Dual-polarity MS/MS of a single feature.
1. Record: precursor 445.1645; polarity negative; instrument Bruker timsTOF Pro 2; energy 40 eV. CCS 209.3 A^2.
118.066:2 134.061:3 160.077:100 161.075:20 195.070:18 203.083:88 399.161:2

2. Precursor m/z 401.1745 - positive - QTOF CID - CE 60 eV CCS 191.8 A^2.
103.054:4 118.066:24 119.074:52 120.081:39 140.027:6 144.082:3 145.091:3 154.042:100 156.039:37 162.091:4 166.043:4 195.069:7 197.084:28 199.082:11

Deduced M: 400.1663 from 445.1645 as [M+HCOO]-, 400.1672 from 401.1745 as [M+H]+.
formula	C21H25ClN4O2
fragments	from the [M+HCOO]- precursor, 203.083 C11H11N2O2-; 195.070 C10H12ClN2-; 160.077 C10H10NO-; 134.061 C8H8NO-
smiles	CC(=O)Nc1cccc(C(C)NC(=O)N2CCN(c3cccc(Cl)c3)CC2)c1
